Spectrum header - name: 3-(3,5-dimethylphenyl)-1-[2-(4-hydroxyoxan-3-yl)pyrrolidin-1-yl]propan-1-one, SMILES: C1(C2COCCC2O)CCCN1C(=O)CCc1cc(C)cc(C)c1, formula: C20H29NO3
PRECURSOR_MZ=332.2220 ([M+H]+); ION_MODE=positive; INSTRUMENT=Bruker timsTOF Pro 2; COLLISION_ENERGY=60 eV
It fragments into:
strong (>30%): 119.0858 133.1015 70.0656
medium (5-30%): 91.0546 105.0701 154.1231 124.1125 117.0701 108.0810 131.0857 134.0992 79.0547 77.0392 115.0544 136.1125 96.0811
Collision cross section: 175.0
